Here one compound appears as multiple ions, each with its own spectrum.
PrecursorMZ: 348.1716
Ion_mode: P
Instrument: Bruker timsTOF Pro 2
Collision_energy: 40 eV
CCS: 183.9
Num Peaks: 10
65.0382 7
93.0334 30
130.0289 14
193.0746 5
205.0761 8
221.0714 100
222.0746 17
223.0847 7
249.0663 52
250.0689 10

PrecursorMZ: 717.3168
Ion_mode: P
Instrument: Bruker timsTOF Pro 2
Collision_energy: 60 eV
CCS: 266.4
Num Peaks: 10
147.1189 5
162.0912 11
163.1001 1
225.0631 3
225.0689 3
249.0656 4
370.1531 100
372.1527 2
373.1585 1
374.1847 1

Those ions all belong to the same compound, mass 347.1643 from 348.1716 as [M+H]+; 347.1638 from 717.3168 as [2M+Na]+.
Composition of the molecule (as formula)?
C21H21N3O2
Dominant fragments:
from the [M+H]+ precursor, 249.0663 C15H9N2O2+; 221.0714 C14H9N2O+; 205.0761 C14H9N2+; 130.0289 C8H4NO+; 93.0334 C6H5O+
Give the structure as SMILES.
CN(C(=O)c1nn(-c2ccccc2)c(=O)c2ccccc12)C1CCCC1
